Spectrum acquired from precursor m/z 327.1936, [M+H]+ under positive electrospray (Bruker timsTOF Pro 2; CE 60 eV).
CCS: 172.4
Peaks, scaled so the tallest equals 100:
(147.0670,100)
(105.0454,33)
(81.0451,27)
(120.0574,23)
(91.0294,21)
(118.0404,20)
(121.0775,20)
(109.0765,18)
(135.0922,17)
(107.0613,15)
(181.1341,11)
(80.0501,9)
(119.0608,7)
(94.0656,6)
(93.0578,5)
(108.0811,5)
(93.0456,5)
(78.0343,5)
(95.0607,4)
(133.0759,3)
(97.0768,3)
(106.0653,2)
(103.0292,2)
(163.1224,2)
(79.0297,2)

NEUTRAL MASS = 326.1855
PRECURSOR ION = C17H23N6O+
FRAGMENTS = 147.0670 C7H7N4+; 120.0574 C6H6N3+; 105.0454 C6H5N2+; 91.0294 C5H3N2+; 81.0451 C4H5N2+
FORMULA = C17H22N6O
RDBE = 10
GROUPS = aniline nitrogen; nitrile; pyrazole; pyrimidine
SMILES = CCn1nccc1C1OCCCC1CNc1nc(C)cc(C#N)n1
NAME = 2-({[(2R,3S)-2-(1-ethyl-1H-pyrazol-5-yl)oxan-3-yl]methyl}amino)-6-methylpyrimidine-4-carbonitrile
